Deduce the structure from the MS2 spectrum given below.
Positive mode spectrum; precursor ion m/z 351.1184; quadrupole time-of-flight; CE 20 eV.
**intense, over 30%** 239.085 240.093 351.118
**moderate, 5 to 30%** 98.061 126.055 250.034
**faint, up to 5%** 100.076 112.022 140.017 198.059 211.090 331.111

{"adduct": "[M+H]+", "formula": "C17H19FN2O3S", "smiles": "Cc1nc(COc2ccc(F)cc2)sc1C(=O)N1CCOC(C)C1"}
